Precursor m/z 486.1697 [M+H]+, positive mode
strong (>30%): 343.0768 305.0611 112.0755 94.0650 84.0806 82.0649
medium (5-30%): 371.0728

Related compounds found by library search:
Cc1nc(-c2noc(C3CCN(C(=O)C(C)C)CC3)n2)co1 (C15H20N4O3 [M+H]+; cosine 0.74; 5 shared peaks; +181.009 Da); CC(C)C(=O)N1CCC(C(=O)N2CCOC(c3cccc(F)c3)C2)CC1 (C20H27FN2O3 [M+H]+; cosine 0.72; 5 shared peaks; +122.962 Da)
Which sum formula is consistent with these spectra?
C24H25ClFN5O3
Which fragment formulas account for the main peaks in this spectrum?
112.0755 C6H10NO+; 94.0650 C6H8N+; 84.0806 C5H10N+; 82.0649 C5H8N+
Calculate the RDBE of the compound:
14
Predicted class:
Benzodiazines
Structure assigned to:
Afatinib
SMILES:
c1c(OC2CCOC2)c(NC(=O)C=CCN(C)C)cc2c(Nc3ccc(F)c(Cl)c3)ncnc12
Instrument:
Orbitrap ID-X
Energy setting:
60% (normalized)
